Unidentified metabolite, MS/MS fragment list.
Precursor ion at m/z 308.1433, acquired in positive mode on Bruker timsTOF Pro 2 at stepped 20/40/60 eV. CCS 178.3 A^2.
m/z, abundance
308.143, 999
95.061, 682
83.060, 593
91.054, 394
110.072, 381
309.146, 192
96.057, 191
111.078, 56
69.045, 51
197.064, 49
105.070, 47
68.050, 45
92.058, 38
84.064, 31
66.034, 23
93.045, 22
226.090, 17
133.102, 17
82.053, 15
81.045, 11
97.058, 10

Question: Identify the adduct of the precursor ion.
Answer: [M+H]+
Question: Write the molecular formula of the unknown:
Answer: C15H21N3O2S
Question: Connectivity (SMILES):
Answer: Cn1cc(CNS(=O)(=O)c2ccccc2C(C)(C)C)cn1
